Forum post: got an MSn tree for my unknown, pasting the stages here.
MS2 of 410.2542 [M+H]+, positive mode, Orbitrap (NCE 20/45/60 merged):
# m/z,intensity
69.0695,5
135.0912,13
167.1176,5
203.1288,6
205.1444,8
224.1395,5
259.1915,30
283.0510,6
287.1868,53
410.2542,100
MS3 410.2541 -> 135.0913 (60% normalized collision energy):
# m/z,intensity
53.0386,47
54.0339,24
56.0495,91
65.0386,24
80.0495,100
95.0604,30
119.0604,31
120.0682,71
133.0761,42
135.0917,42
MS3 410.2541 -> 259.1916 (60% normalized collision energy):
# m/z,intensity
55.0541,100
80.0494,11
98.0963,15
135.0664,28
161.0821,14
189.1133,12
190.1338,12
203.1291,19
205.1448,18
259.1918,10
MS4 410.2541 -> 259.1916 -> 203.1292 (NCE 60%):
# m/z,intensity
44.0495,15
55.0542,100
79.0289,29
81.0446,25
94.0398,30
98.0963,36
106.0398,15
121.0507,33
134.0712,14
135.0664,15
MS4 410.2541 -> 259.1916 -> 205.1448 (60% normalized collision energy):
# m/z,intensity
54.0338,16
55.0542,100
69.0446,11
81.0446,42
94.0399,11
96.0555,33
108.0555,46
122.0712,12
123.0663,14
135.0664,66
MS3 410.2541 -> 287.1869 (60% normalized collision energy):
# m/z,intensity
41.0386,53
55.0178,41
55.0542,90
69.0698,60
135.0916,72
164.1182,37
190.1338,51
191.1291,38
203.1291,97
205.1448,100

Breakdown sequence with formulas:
C23H32N5O2+ -(C8H9NO2)-> C15H23N4+ -(C4H8)-> C11H15N4+
C23H32N5O2+ -(C8H9NO2)-> C15H23N4+ -(C4H6)-> C11H17N4+
C23H32N5O2+ -(C7H9NO)-> C16H23N4O+
FORMULA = C23H31N5O2
SMILES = COc1ccccc1NC(=O)C1CCN(c2cnc(N3CCCCCC3)nc2)CC1
NAME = 1-[2-(AZEPAN-1-YL)PYRIMIDIN-5-YL]-N-(2-METHOXYPHENYL)PIPERIDINE-4-CARBOXAMIDE
